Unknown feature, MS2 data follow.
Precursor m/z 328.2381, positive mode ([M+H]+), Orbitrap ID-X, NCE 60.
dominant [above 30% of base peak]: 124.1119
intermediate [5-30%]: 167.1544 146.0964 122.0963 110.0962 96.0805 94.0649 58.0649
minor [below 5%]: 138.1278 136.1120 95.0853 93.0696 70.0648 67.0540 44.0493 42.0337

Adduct [M+H]+ -> M = 328.2381 - 1.0073 = 327.2308 Da
Mass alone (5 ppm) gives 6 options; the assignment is C20H29N3O, error -0.7 ppm, RDBE 8.
Consistent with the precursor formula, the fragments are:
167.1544 C10H19N2+, loss of C10H11NO
146.0964 C10H12N+, loss of C10H18N2O
124.1119 C8H14N+, loss of C12H16N2O
122.0963 C8H12N+, loss of C12H18N2O
110.0962 C7H12N+, loss of C13H18N2O
94.0649 C6H8N+, loss of C14H22N2O
58.0649 C3H8N+, loss of C17H22N2O
ID: CN1CCCC2(CCN(CC(=O)Nc3ccc4c(c3)CCC4)C2)C1  FORMULA: C20H29N3O
